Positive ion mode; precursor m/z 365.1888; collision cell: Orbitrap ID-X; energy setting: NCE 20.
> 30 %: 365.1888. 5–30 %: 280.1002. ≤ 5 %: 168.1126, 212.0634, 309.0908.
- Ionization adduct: [M+H]+
- Which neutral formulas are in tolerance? C17H30F2N2S2 (-0.9 ppm), C19H28N2O3S (-1.5 ppm), C19H25FN2O4 (+4.6 ppm); 28 CHNOPSFCl formulas within 5 ppm
- Anyone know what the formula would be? C19H28N2O3S
- Which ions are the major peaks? 280.1002 C14H18NO3S+
- Best-matching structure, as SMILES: O=S(=O)(CC)c1ccc(C(=O)N2CCCC2CN2CCCCC2)cc1
